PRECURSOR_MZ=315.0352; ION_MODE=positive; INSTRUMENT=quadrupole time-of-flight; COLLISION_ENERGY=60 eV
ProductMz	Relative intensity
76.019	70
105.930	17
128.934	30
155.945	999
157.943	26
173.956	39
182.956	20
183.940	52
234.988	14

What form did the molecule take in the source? [M+H]+
Neutral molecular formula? C12H15BrN2O3
Which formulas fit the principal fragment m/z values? 183.940 C6H3BrNO+; 155.945 C5H3BrN+; 76.019 C5H2N+
Structure, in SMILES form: CCC(C)C(NC(=O)c1ccc(Br)cn1)C(=O)O
